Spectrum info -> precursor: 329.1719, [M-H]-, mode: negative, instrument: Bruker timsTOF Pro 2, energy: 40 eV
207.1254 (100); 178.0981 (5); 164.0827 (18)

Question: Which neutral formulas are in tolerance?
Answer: C11H22F4N6O (+0.2 ppm), C9H27FN8S2 (+2.3 ppm), C12H27FN2O7 (-3.2 ppm), C16H22N6O2 (-3.8 ppm), C16H27FN2O2S (+4.4 ppm); 36 CHNOPSFCl formulas within 10 ppm
Question: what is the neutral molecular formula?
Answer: C16H22N6O2
Question: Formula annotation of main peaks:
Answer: 207.1254 C10H15N4O-; 178.0981 C9H12N3O-; 164.0827 C8H10N3O-
Question: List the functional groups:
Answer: amide, pyrrolidine, pyrazole, pyrimidine
Question: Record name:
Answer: 1-{3-[2-(dimethylamino)-6-hydroxypyrimidin-4-yl]pyrrolidin-1-yl}-2-(4-methyl-1H-pyrazol-1-yl)ethan-1-one
Question: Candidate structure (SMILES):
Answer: Cc1cnn(CC(=O)N2CCC(c3cc(O)nc(N(C)C)n3)C2)c1
